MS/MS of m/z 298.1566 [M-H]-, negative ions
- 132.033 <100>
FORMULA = C17H21N3O2
PRECURSOR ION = C17H20N3O2-
FRAGMENTS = 132.033 C7H4N2O-
SMILES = O=C(NC1C2CCCC1CCC2)c1n[nH]c2ccc(O)cc12
NAME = N-{bicyclo[3.3.1]nonan-9-yl}-5-hydroxy-1H-indazole-3-carboxamide
INSTRUMENT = Bruker timsTOF Pro 2
COLLISION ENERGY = 60 eV
CCS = 180.7
